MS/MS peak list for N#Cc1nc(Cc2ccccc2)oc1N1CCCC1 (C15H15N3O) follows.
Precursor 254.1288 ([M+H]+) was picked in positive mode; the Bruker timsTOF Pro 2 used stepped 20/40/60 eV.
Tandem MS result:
91.055(36.6)(C7H7+) 94.040(2.1)(C4H4N3+) 98.061(2.6) 134.036(3.5)(C6H4N3O+) 136.088(12.2)(C7H10N3+) 176.083(47.9)(C9H10N3O+) 200.108(2.7) 254.129(100.0)(C15H16N3O+)
CCS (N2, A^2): 163.1
